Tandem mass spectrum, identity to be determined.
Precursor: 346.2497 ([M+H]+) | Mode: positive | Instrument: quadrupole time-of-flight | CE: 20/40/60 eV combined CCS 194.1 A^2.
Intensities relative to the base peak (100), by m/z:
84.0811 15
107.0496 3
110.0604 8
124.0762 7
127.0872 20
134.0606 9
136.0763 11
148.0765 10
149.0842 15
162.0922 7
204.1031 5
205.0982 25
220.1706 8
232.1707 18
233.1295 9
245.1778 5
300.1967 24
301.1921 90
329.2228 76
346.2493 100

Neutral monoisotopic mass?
345.2416
Main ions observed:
329.2228 C20H29N2O2+, 301.1921 C18H25N2O2+, 300.1967 C19H26NO2+, 205.0982 C11H13N2O2+, 127.0872 C6H11N2O+
Characteristic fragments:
84.0811 = tetrahydropyridinium (piperidine type)
Which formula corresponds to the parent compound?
C20H31N3O2
Annotated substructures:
aniline nitrogen; urea; benzene ring; piperidine
Propose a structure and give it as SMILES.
Cc1ccc(NC2CCN(C(N)=O)CC2)cc1OCC1CCCCC1
